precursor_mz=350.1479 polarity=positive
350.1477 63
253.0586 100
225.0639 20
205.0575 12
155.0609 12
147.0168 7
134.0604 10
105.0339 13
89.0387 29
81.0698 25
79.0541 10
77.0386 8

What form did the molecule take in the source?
[M+H]+
What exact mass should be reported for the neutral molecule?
349.1402
Possible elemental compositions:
C12H26ClF2N3O2S (+1.1 ppm), C18H18F3N3O (+1.2 ppm), C17H29Cl2NS (+2.4 ppm), C17H26Cl2FNO (+8.8 ppm); 63 CHNOPSFCl formulas within 10 ppm
Formula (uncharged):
C18H18F3N3O
Label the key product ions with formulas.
253.0586 C12H8F3N2O+; 225.0639 C11H8F3N2+; 105.0339 C7H5O+; 89.0387 C7H5+; 81.0698 C6H9+
Which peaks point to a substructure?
105.0339 = benzoyl; 77.0386 = phenyl
Number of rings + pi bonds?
10
Structure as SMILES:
c1cc(C(=O)N2CC3CC2(C)C3)ccc1Cn1ccc(C(F)(F)F)n1
Instrument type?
Bruker timsTOF Pro 2
Energy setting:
stepped 20/40/60 eV
CCS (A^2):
184.8
